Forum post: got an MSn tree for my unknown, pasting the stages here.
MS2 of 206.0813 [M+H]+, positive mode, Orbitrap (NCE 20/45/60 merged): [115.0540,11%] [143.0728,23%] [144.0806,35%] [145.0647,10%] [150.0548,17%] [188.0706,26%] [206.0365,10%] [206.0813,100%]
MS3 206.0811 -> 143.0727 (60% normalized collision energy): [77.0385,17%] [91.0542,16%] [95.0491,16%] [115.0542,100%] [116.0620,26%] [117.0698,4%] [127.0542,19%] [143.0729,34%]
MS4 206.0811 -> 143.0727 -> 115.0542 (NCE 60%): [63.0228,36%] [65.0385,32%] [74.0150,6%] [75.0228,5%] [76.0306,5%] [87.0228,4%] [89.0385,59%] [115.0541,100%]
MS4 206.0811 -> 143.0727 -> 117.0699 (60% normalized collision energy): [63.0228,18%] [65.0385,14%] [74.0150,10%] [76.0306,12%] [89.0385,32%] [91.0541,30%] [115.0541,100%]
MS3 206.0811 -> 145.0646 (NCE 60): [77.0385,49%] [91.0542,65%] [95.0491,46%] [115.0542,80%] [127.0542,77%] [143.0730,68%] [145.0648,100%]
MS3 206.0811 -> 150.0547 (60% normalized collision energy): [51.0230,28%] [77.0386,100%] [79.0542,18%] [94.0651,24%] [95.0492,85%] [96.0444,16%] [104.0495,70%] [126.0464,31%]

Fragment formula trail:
C11H12NO3+ -(CH3O3)-> C10H9N+ -(CH2N)-> C9H7+
C11H12NO3+ -(CH3O3)-> C10H9N+ -(CN)-> C9H9+
C11H12NO3+ -(CH3NO2)-> C10H9O+
C11H12NO3+ -(C3H4O)-> C8H8NO2+
1. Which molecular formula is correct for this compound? C11H11NO3
2. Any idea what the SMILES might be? O=C1CCCc2cc(C(=O)O)ccc2N1
